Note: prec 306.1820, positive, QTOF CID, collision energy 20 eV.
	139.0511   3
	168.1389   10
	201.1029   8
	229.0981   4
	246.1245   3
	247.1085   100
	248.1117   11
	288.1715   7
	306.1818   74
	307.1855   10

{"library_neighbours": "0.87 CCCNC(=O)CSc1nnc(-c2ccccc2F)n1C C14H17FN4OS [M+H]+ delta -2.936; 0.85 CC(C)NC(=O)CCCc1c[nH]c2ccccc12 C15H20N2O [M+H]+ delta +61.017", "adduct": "[M+H]+", "candidate_formulas": "C9H23N9OS (+0.3 ppm), C16H23N3O3 (+2.6 ppm), C14H25F2N3S (+3.3 ppm), C16H26ClF2N (+8.3 ppm), C13H27N3O3S (-8.5 ppm); 15 CHNOPSFCl formulas within 10 ppm", "formula": "C16H23N3O3", "precursor_ion": "C16H24N3O3+", "smiles": "CC(C)NC(=O)C1CCCC(Nc2cccc(C(=O)O)n2)C1"}
